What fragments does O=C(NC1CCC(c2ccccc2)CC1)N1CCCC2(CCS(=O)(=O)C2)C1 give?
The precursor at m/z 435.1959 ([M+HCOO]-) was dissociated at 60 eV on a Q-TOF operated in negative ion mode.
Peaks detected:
HIGH [above 30% of base peak]:
63.9618 [O2S-]	160.0432 [C6H10NO2S-]	188.0763 [C8H14NO2S-]
CCS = 223.8
